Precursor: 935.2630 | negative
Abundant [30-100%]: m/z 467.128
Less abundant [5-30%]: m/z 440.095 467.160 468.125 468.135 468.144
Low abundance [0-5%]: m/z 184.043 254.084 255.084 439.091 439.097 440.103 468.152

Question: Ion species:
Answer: [2M-H]-
Question: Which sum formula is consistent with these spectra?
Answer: C24H24N2O6S
Question: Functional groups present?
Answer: amide, methoxy, sulfonamide, benzene ring
Question: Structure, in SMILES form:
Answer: COc1ccc(C(=O)Nc2ccc3c(c2)OCCO3)cc1S(=O)(=O)N(C)Cc1ccccc1
Question: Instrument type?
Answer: Bruker timsTOF Pro 2
Question: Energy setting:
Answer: stepped 20/40/60 eV
Question: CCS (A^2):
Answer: 295.5
